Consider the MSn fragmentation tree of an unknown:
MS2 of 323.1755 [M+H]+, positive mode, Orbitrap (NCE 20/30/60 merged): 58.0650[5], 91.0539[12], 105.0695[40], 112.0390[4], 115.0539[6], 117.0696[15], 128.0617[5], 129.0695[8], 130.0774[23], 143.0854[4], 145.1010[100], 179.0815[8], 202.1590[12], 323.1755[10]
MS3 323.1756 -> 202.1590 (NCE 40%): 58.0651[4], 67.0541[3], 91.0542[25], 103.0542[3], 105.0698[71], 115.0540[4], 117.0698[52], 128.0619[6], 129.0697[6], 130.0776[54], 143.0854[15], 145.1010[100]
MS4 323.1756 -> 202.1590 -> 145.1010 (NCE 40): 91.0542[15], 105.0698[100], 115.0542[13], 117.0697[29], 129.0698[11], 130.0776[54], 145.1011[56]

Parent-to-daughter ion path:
C20H23N2O2+ -(C6H3NO2)-> C14H20N+ -(C3H7N)-> C11H13+
Chemical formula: C20H22N2O2
Predicted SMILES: Cc1ccccc1C1CC(N(C(=O)c2ncccc2O)C2CC2)C1
